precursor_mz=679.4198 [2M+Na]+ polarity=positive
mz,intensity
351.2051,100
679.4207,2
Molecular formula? C20H28N2O2
MS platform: Bruker timsTOF Pro 2
Collision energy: 20/40/60 eV combined
CCS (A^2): 255.7
